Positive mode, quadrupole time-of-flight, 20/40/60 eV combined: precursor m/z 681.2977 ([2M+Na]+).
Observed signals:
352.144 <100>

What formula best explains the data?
C18H20FN3O2
Peak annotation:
352.144 C18H20FN3NaO2+
